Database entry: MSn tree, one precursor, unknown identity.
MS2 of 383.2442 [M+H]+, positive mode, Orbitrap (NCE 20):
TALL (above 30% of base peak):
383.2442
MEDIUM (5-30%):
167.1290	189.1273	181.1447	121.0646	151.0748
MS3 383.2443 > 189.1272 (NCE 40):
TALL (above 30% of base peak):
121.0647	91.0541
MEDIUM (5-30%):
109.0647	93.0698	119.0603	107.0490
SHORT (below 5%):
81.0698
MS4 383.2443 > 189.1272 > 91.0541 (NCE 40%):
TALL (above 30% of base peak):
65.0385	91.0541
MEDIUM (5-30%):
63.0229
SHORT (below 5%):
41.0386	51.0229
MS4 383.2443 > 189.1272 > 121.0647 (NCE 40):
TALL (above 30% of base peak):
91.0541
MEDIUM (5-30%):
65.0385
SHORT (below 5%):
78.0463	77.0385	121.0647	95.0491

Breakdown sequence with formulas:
C22H31N4O2+ -(C9H14N4O)-> C13H17O+ -(C6H10O)-> C7H7+
C22H31N4O2+ -(C9H14N4O)-> C13H17O+ -(C5H8)-> C8H9O+
Question: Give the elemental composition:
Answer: C22H30N4O2
Question: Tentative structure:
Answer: COc1ccccc1C1(C(=O)NCc2nnc3n2CCCCC3)CCCCC1
Question: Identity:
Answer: 1-(2-methoxyphenyl)-N-({5H,6H,7H,8H,9H-[1,2,4]triazolo[4,3-a]azepin-3-yl}methyl)cyclohexane-1-carboxamide
